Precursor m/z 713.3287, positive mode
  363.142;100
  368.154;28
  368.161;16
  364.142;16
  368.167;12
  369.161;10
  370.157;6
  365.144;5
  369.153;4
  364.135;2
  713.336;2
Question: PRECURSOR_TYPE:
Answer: [2M+Na]+
Question: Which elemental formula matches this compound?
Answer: C18H23N3O4
Question: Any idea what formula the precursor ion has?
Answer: C36H46N6NaO8+
Question: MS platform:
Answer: Bruker timsTOF Pro 2
Question: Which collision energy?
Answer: stepped 20/40/60 eV
Question: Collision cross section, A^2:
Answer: 278.5
